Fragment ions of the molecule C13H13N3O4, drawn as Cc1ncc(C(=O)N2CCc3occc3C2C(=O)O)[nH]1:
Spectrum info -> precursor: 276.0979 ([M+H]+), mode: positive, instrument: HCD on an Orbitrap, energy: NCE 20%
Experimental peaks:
strong, 30-100%:
122.0599,126.0661,127.0501,138.0661,151.0389,276.0977
medium, 5-30%:
107.0490,168.0656,230.0925,232.1081
weak, 0-5%:
109.0398,123.0440,124.0756,258.0869
